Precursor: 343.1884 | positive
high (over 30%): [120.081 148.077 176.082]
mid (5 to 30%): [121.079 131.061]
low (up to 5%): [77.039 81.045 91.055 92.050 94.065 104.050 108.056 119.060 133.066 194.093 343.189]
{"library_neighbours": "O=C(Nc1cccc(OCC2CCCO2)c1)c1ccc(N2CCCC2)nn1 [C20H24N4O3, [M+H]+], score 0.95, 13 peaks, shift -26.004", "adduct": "[M+H]+", "formula": "C17H22N6O2", "name": "3-[3-(5-methyl-1,2,4-oxadiazol-3-yl)piperidine-1-carbonyl]-6-(pyrrolidin-1-yl)pyridazine", "smiles": "Cc1nc(C2CCCN(C(=O)c3ccc(N4CCCC4)nn3)C2)no1", "instrument": "Bruker timsTOF Pro 2", "collision_energy": "40 eV", "ccs": "183.2"}
